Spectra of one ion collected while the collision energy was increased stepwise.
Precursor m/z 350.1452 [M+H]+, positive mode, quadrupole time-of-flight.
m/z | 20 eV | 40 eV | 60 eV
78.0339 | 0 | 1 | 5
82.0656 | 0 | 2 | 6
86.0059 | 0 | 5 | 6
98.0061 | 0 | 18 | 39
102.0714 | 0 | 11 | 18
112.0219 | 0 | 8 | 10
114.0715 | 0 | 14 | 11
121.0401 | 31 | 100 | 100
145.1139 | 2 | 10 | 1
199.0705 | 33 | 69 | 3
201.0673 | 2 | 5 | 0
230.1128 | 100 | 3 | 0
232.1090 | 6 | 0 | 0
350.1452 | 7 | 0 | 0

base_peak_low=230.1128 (C10H17FN3S+); base_peak_high=121.0401 (C6H5N2O+)
What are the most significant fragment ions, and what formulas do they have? 230.1128 C10H17FN3S+; 199.0705 C9H12FN2S+; 121.0401 C6H5N2O+; 114.0715 C6H9FN+; 112.0219 C5H6NS+; 102.0714 C5H9FN+; 98.0061 C4H4NS+. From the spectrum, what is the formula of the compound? C16H20FN5OS. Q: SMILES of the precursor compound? CN(CC1CC(F)CN1Cc1nccs1)C(=O)Nc1cccnc1.
